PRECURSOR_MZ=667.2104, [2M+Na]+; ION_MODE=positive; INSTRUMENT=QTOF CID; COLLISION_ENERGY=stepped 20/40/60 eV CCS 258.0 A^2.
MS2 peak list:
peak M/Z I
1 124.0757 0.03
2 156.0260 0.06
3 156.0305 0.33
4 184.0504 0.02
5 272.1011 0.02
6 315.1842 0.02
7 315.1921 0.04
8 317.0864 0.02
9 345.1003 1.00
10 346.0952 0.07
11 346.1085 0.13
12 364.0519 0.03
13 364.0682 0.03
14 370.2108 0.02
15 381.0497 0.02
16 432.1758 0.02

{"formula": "C14H18N4O3S", "precursor_ion": "C28H36N8NaO6S2+", "groups": "ester; phenol; thioether; benzene ring", "smiles": "n1nnc(SC(C)CCC(=O)OCC)n1-c1ccc(O)cc1"}
